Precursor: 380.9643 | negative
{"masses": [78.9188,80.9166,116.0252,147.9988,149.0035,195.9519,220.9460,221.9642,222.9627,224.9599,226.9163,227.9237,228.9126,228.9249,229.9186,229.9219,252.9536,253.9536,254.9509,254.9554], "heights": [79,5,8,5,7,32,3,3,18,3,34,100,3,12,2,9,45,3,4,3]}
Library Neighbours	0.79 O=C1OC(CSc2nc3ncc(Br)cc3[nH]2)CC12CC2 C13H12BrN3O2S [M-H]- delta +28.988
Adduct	[M-H]-
Formula	C11H10BrF3N4OS
Fragments	227.9237 C6H3BrN3S-, 195.9519 C6H3BrN3-, 149.0035 C6H3N3S-, 116.0252 C6H2N3-, 78.9188 Br-
Diagnostic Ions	78.9188 = bromide
Smiles	CC(Sc1nc2cc(Br)cnc2[nH]1)C(=O)NCC(F)(F)F
Name	2-({6-bromo-3H-imidazo[4,5-b]pyridin-2-yl}sulfanyl)-N-(2,2,2-trifluoroethyl)propanamide
Instrument	Bruker timsTOF Pro 2
Collision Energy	60 eV
Ccs	170.3
